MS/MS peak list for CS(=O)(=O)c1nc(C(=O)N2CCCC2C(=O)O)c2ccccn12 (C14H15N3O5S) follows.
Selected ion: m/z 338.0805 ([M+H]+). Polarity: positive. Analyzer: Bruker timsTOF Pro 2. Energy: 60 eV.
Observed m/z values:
78.0343 [8.4] [C5H4N+]
78.9856 [20.3] [CH3O2S+]
89.0264 [7.2]
90.0343 [36.8]
104.0375 [26.4]
104.0494 [6.7]
105.0449 [16.8]
116.0377 [100.0] [C7H4N2+]
117.0453 [85.1] [C7H5N2+]
144.0329 [53.8]
145.0405 [73.0] [C8H5N2O+]
223.0176 [61.4] [C9H7N2O3S+]
